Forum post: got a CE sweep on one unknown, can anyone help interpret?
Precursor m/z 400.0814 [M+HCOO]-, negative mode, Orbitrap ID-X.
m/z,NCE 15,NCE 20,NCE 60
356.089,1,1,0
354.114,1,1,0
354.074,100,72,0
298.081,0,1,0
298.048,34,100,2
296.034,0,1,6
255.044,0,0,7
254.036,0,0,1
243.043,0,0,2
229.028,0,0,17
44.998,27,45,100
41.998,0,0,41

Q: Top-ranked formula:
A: C17H14ClN5O2
Q: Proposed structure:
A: O=c1c2cnc3nc(-c4ccc(Cl)cc4)nn3c2ccn1CCCO
